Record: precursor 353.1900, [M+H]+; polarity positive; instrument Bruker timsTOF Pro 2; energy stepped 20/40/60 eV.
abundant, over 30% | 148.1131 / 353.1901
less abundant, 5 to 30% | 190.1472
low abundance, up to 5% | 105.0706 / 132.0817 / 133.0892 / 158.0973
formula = C18H28N2O3S
groups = aniline nitrogen; sulfonamide; benzene ring; piperazine
smiles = Cc1ccc(C)c(N2CCN(S(=O)(=O)CC3CCOCC3)CC2)c1
